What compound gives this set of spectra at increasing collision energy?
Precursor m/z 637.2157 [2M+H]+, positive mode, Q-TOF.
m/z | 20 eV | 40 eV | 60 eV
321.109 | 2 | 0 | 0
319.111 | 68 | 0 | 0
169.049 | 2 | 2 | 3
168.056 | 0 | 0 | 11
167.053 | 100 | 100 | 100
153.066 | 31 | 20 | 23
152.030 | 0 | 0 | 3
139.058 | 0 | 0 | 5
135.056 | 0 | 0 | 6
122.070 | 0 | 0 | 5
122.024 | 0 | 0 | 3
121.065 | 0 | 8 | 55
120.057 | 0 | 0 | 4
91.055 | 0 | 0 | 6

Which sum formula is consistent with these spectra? C16H18N2O3S. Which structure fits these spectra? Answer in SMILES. CC(c1ccc(S(C)=O)cc1)N(C)C(=O)c1ncccc1O. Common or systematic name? 3-hydroxy-N-[1-(4-methanesulfinylphenyl)ethyl]-N-methylpyridine-2-carboxamide.
